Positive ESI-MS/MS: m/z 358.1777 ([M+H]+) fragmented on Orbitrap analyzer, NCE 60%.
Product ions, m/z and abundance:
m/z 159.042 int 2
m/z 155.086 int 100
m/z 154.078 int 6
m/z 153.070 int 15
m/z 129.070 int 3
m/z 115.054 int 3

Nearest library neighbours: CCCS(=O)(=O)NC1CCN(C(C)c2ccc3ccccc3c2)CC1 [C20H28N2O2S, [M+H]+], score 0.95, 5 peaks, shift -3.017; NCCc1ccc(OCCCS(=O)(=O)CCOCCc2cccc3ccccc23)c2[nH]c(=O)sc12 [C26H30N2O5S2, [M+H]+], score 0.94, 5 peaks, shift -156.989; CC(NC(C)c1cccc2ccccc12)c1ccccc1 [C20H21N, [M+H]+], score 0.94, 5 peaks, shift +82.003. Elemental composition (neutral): C22H22F3N. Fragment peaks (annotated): 155.086 C12H11+; 154.078 C12H10+; 153.070 C12H9+; 129.070 C10H9+. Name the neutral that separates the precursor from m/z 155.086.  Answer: C10H12F3N. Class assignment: Benzenoids / Naphthalenes. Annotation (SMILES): c1ccc(CCCNC(C)c2cccc3ccccc23)cc1C(F)(F)F. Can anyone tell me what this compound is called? Cinacalcet.
